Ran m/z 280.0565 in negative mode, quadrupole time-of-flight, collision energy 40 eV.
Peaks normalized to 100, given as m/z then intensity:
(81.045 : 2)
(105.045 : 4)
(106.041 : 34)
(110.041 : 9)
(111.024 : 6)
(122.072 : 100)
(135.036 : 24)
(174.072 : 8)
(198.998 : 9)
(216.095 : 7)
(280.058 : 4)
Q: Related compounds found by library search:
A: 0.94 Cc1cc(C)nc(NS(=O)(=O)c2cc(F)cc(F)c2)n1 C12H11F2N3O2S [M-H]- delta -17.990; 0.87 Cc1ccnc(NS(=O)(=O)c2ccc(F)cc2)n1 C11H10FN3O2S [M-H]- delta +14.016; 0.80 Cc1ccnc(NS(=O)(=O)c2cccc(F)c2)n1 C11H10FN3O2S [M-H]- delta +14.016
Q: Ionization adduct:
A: [M-H]-
Q: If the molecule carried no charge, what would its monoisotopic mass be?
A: 281.0634
Q: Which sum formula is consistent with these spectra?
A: C12H12FN3O2S
Q: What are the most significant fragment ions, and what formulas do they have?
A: 122.072 C6H8N3-; 106.041 C5H4N3-; 105.045 C6H5N2-
Q: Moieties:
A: sulfonamide, benzene ring, pyrimidine, aryl fluoride
Q: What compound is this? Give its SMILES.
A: Cc1cc(C)nc(NS(=O)(=O)c2cccc(F)c2)n1
